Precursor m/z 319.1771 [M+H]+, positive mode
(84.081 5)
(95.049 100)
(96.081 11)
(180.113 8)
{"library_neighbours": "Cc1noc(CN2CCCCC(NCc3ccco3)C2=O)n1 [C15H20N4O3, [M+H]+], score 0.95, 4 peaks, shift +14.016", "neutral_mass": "318.1692", "formula": "C16H22N4O3", "fragments": "180.113 C9H14N3O+, 96.081 C6H10N+, 95.049 C6H7O+, 84.081 C5H10N+", "smiles": "O=C1C(NCc2ccoc2C)CCCCN1Cc1nc(C)no1", "name": "1-[(3-methyl-1,2,4-oxadiazol-5-yl)methyl]-3-{[(2-methylfuran-3-yl)methyl]amino}azepan-2-one", "instrument": "Bruker timsTOF Pro 2", "collision_energy": "40 eV", "ccs": "177.1"}
